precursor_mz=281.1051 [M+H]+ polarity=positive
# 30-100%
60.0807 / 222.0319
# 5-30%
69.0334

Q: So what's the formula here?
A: C14H17ClN2O2
Q: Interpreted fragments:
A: 222.0319 C11H9ClNO2+, 69.0334 C4H5O+, 60.0807 C3H10N+
Q: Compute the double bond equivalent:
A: 7
Q: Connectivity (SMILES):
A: C1(C(=O)Nc2cc(Cl)ccc2C(=O)NC(C)C)CC1
Q: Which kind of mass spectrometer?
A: Orbitrap ID-X
Q: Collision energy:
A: NCE 20%
